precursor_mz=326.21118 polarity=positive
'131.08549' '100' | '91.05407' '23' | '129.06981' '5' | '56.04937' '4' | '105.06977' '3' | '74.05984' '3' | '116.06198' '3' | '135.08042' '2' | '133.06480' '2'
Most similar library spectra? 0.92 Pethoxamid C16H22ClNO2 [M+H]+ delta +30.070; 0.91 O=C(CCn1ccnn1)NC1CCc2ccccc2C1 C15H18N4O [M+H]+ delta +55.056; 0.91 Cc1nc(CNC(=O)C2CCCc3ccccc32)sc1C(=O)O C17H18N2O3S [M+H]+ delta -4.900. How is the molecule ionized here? [M+H]+. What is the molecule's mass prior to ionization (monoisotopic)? 325.2042. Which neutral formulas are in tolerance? C21H27NO2 (-0.8 ppm), C13H31N3O4S (+1.2 ppm), C13H29ClFN5O (-1.7 ppm), C14H27N7S (-3.0 ppm); 12 CHNOPSFCl formulas within 5 ppm. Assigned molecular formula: C21H27NO2. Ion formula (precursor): C21H28NO2+. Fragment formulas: 131.08549 C10H11+, 129.06981 C10H9+, 105.06977 C8H9+, 91.05407 C7H7+, 56.04937 C3H6N+. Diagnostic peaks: 91.05407 = benzyl/tropylium. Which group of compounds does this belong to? Benzenoids / Tetralins. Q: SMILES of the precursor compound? CCc1ccccc1OCC(O)CNC1CCCc2ccccc21. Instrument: Orbitrap ID-X. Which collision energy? 60% (normalized).
